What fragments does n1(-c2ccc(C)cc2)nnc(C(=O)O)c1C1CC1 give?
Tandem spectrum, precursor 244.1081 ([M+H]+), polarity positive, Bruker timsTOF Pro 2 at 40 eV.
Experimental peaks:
# strong, >30%
91.0547 154.0657 158.0971
# medium, 5-30%
115.0543 127.0551 128.0624 142.0659 143.0734 155.0731 168.0817
# weak, <5%
130.0658 144.0809
